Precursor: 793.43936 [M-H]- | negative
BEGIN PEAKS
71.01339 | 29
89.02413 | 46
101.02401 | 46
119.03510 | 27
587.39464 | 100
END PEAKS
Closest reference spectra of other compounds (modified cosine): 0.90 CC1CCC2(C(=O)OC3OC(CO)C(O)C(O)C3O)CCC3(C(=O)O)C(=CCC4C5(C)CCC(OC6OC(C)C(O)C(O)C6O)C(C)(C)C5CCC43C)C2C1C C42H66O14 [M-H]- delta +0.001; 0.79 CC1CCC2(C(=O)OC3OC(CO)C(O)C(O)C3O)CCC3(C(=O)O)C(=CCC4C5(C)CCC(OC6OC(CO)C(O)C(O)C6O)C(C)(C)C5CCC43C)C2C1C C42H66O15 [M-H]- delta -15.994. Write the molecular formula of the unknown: C42H66O14. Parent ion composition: C42H65O14-. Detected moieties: carboxylic acid; ester; alcohol; glycoside. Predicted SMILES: CC1OC(OC2CCC3(C)C(CCC4(C)C3CC=C3C5CC(C)(C)CCC5(C(=O)OC5OC(CO)C(O)C(O)C5O)CCC34C(=O)O)C2(C)C)C(O)C(O)C1O. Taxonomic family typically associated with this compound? Rubiaceae. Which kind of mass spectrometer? Orbitrap ID-X, MSn scans merged into one pseudo-MS2. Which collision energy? merged NCE 20/30/40/60.
